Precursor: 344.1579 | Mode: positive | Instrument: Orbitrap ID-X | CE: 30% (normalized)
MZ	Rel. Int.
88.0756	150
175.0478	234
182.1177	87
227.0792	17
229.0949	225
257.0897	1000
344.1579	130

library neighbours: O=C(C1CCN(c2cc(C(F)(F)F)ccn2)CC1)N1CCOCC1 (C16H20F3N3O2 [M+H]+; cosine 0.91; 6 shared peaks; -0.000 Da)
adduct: [M+H]+
neutral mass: 343.1508
formula: C16H20F3N3O2
smiles: O=C(C1CCN(c2ncccc2C(F)(F)F)CC1)N1CCOCC1
